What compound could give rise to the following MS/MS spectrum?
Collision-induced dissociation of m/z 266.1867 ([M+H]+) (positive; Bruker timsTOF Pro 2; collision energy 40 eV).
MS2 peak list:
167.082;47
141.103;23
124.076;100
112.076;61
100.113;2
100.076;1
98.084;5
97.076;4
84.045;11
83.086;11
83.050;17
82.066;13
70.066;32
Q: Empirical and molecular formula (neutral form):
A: C14H23N3O2
Q: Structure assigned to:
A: 1-cyclohexyl-3-[2-(2,5-dimethyl-1,3-oxazol-4-yl)ethyl]urea
Q: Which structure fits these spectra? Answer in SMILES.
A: Cc1nc(CCNC(=O)NC2CCCCC2)c(C)o1
